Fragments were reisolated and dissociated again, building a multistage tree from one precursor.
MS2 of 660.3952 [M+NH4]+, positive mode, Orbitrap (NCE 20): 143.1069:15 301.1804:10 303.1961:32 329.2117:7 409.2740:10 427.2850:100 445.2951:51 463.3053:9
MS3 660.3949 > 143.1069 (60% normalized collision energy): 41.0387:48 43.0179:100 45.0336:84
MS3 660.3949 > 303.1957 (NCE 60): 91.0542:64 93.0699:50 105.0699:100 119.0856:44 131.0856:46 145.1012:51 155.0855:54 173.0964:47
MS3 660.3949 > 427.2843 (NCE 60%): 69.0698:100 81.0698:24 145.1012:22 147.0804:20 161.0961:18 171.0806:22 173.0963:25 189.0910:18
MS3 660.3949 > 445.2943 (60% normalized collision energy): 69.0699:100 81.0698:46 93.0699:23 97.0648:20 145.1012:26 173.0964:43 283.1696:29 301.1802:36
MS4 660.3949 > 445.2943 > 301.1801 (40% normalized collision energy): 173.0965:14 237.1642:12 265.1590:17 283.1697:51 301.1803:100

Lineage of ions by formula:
C33H58NO12+ -(C25H43NO10)-> C8H15O2+
C33H58NO12+ -(C14H31NO9)-> C19H27O3+
C33H58NO12+ -(C6H19NO8)-> C27H39O4+
C33H58NO12+ -(C6H17NO7)-> C27H41O5+ -(C8H16O2)-> C19H25O3+
Which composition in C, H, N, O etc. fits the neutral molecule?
C33H54O12
Biosynthetic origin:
Terpenoids; Steroids; Ecdysteroids
Assigned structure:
O(C1OC(CO)C(O)C(O)C1O)C(C)(C)CCC(O)C(C)(O)C1CCC2(O)C3=CC(=O)C4CC(O)C(O)CC4(C)C3CCC12C
